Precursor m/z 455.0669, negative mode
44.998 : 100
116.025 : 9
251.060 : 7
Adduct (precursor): [M+HCOO]-. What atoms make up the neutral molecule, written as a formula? C17H16F2N4O2S2. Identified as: 1-[(3-{[(3,5-DIFLUOROPHENYL)METHYL]SULFANYL}-[1,2,4]TRIAZOLO[4,3-A]PYRIDIN-8-YL)SULFONYL]PYRROLIDINE. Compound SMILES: O=S(=O)(c1cccn2c(SCc3cc(F)cc(F)c3)nnc12)N1CCCC1. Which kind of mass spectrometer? Orbitrap ID-X. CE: NCE 60%.
